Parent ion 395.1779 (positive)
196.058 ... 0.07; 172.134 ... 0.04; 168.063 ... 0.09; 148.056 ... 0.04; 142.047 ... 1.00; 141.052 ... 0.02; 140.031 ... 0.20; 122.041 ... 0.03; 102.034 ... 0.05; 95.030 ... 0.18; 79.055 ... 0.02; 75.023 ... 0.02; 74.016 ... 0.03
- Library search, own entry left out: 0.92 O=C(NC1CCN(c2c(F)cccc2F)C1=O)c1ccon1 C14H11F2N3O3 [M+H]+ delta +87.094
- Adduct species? [M+H]+
- Determine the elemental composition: C20H24F2N2O4
- Major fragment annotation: 196.058 C10H8F2NO+; 172.134 C9H18NO2+; 168.063 C9H8F2N+; 148.056 C9H7FN+; 142.047 C7H6F2N+; 140.031 C7H4F2N+; 102.034 C7H4N+; 95.030 C6H4F+
- Annotated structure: O=C(C1CC(=O)N(c2c(F)cccc2F)C1)N1CCOCC2(CCOCC2)C1
- Compound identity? 1-(2,6-difluorophenyl)-4-{3,8-dioxa-11-azaspiro[5.6]dodecane-11-carbonyl}pyrrolidin-2-one
- Instrument: Bruker timsTOF Pro 2
- CE: 60 eV
- CCS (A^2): 190.1
